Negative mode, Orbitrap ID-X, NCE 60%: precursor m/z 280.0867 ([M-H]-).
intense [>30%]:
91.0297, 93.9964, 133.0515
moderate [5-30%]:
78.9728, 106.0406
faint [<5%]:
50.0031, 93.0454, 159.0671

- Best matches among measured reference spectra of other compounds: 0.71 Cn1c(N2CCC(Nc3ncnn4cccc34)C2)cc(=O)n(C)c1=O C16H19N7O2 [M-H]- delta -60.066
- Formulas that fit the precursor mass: C11H15N5O2S (-2.4 ppm), C11H21ClNO3P (-2.8 ppm), C12H16N3O3P (+3.7 ppm); 13 CHNOPSFCl formulas within 5 ppm
- Molecular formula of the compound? C11H15N5O2S
- Major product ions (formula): 159.0671 C8H7N4-; 133.0515 C6H5N4-; 93.9964 CH4NO2S-; 78.9728 HNO2S-
- Assigned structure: CS(=O)(=O)NC1CC(Nc2ncnc3[nH]ccc23)C1
